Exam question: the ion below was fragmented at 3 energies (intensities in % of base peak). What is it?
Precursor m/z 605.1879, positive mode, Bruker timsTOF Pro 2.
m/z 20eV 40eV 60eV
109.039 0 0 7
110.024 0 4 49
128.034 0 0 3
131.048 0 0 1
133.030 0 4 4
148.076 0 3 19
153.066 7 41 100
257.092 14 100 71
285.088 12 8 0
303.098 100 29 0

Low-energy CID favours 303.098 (C15H15N2O5+), whereas high-energy CID favours 153.066 (C7H9N2O2+).
Fragmented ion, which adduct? [2M+H]+
Assign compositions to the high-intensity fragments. 303.098 C15H15N2O5+, 285.088 C15H13N2O4+, 257.092 C14H13N2O3+, 153.066 C7H9N2O2+, 148.076 C9H10NO+, 110.024 C5H4NO2+
What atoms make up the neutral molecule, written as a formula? C15H14N2O5
SMILES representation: Cc1ocnc1C(=O)N1CCOc2ccccc2C1C(=O)O
